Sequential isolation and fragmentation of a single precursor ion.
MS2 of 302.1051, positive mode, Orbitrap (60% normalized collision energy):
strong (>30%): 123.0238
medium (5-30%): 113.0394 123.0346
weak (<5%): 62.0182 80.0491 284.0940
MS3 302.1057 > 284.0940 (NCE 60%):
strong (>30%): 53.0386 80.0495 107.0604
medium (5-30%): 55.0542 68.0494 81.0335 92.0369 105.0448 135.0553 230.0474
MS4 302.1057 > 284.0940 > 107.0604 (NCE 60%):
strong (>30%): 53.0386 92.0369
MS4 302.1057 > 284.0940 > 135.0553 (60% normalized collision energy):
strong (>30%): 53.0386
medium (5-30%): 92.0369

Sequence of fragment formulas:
C14H13FN5O2+ -(H2O)-> C14H11FN5O+
By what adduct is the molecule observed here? [M+H]+. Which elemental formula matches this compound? C14H12FN5O2. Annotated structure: Cc1nc2nc(NC(=O)c3ccccc3F)[nH]n2c(=O)c1C. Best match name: 2-fluoro-N-(7-hydroxy-5,6-dimethyl[1,2,4]triazolo[1,5-a]pyrimidin-2-yl)benzamide.
